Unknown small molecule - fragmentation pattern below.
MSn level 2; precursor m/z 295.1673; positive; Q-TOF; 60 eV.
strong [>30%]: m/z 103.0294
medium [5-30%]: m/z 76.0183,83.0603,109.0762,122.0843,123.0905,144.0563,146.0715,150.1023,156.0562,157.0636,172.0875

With [M+H]+ as the ion type, we get M = 295.1673 - 1.0073 = 294.1600.
Filtering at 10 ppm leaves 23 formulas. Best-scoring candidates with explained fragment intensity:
C13H19FN6O -1.4 ppm, 90%
C16H18N6 +2.5 ppm, 97%
C13H22N6S -9.0 ppm, 90%
With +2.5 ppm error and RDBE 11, C16H18N6 fits the fragments better than the alternatives.
Taking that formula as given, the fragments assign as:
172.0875 C10H10N3+, loss of C6H9N3
157.0636 C9H7N3+, loss of C7H12N3
156.0562 C9H6N3+, loss of C7H13N3
109.0762 C6H9N2+, loss of C10H10N4
103.0294 C6H3N2+, loss of C10H16N4
Bond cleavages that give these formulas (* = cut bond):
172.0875 *CCN(CC*)c1cc(C#N)ccn1
109.0762 *c1cc(C)nc(C)n1
103.0294 *c1cc(C#N)ccn1
Conclusion: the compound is Cc1cc(N2CCN(c3cc(C#N)ccn3)CC2)nc(C)n1, formula C16H18N6.
